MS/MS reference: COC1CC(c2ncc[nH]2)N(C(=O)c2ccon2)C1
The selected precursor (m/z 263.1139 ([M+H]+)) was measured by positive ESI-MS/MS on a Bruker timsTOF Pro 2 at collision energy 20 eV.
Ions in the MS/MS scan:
SMALL PEAKS [≤ 5 %]: 195.0767 [C9H11N2O3+]
MID-SIZE PEAKS [5–30 %]: 95.0604 [C5H7N2+], 231.0878 [C11H11N4O2+], 151.0503 [C7H7N2O2+], 164.0457
BIG PEAKS [> 30 %]: 119.0608 [C7H7N2+], 263.1146 [C12H15N4O3+], 169.0613 [C7H9N2O3+]
